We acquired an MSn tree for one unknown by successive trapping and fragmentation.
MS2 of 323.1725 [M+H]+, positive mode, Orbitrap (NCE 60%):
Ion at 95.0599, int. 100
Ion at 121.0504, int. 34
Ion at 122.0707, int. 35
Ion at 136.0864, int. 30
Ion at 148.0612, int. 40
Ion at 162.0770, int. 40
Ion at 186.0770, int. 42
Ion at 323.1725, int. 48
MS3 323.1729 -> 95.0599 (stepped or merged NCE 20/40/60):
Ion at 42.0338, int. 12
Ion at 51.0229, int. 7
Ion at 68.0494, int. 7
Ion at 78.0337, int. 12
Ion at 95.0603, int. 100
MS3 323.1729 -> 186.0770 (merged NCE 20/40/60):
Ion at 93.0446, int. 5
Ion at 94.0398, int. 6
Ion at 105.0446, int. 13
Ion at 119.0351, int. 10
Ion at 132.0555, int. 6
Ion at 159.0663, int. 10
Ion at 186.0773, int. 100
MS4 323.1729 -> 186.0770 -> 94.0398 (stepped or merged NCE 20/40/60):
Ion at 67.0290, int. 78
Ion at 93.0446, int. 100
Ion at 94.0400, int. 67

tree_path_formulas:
C16H19N8+ -(C11H12N6)-> C5H7N2+
C16H19N8+ -(C7H11N3)-> C9H8N5+ -(C5H4N2)-> C4H4N3+
FORMULA: C16H18N8
SMILES: Cc1cc(N2CC3CN(c4ncnc5nc[nH]c45)CC3C2)ncn1
